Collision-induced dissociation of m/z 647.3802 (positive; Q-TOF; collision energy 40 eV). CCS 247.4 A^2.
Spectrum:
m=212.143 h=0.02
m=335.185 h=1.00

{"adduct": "[2M+Na]+", "formula": "C18H24N4O", "fragments": "335.185 C18H24N4NaO+", "smiles": "Cn1cc(NC(=O)N2CCCCC2CCc2ccccc2)cn1"}
